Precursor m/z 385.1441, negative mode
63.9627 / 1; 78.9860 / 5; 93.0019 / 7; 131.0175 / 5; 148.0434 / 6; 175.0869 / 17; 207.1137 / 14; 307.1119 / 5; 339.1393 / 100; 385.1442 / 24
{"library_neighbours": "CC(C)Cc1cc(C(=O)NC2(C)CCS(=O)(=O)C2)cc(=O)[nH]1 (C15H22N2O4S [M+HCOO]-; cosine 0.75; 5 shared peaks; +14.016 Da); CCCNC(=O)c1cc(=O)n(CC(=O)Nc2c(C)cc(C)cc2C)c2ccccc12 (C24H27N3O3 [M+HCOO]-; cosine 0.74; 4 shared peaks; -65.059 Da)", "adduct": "[M+HCOO]-", "neutral_mass": "340.1457", "formula": "C16H24N2O4S", "precursor_ion": "C17H25N2O6S-", "fragments": "339.1393 C16H23N2O4S-, 307.1119 C15H19N2O3S-, 207.1137 C11H15N2O2-, 175.0869 C10H11N2O-, 148.0434 C5H10NO2S-, 131.0175 C5H7O2S-, 93.0019 C2H5O2S-, 78.9860 CH3O2S-", "smiles": "COc1ccccc1C(C)(C)NC(=O)NC1CCCS(=O)(=O)C1", "instrument": "Bruker timsTOF Pro 2", "collision_energy": "20/40/60 eV combined", "ccs": "192.4"}
